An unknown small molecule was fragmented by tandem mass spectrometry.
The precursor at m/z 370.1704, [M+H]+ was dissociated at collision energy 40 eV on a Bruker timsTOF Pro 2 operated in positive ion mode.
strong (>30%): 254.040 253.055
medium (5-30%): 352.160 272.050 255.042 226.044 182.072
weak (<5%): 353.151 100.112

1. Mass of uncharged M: 369.1623
2. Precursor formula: C19H24N5OS+
3. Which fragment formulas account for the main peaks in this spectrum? 254.040 C13H8N3OS+, 253.055 C13H9N4S+, 226.044 C12H8N3S+
4. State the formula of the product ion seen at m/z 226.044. C12H8N3S+
5. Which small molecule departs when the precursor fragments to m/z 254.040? C6H16N2
6. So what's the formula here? C19H23N5OS
7. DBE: 11
8. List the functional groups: amide, primary amine, benzene ring, pyrazole, thiazole
9. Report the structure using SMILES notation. CCCCC(CN)NC(=O)c1csc(-c2cnn(-c3ccccc3)c2)n1
